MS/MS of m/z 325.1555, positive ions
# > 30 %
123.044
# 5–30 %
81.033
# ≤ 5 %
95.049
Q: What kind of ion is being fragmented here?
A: [M+H]+
Q: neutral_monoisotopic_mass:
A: 324.1474
Q: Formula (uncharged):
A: C19H20N2O3
Q: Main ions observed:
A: 123.044 C7H7O2+, 81.033 C5H5O+
Q: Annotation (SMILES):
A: Cc1cc(C(=O)N2CCC(c3nc4ccccc4o3)CC2)c(C)o1
Q: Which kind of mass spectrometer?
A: Bruker timsTOF Pro 2
Q: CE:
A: 40 eV
Q: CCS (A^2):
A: 177.6
